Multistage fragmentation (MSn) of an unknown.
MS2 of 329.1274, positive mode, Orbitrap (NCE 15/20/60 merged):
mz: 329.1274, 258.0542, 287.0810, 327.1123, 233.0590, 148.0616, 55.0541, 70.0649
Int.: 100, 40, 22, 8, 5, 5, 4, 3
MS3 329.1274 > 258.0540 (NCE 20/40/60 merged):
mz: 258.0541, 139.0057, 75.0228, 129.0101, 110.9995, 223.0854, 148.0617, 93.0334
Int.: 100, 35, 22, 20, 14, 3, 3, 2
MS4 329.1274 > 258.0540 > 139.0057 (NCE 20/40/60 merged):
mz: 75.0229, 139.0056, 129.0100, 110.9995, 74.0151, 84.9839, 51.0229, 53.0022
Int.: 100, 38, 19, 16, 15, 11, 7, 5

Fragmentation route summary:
C16H18ClN6+ -(C4H9N)-> C12H9ClN5+
- Ion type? [M+H]+
- Formula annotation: C16H17ClN6
- Write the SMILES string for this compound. Cn1ncc2c(Nc3cccc(Cl)c3)nc(N3CCCC3)nc21
